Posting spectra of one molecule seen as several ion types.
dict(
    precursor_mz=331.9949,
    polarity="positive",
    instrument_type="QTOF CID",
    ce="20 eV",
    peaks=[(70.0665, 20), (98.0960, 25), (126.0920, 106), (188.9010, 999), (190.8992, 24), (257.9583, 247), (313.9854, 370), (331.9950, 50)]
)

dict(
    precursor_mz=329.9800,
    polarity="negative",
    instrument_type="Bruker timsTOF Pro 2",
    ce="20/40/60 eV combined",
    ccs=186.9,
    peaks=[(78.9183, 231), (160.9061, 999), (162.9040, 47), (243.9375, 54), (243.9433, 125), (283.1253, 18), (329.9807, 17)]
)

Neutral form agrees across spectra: 330.9876 from 331.9949 as [M+H]+, 330.9873 from 329.9800 as [M-H]-.
1. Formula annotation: C12H14BrNO3S
2. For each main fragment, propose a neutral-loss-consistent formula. from the [M-H]- precursor, 243.9433 C8H7BrNOS-, 160.9061 C4H2BrS-, 78.9183 Br-
3. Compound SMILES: CC(CN(C(=O)c1sccc1Br)C1CC1)C(=O)O
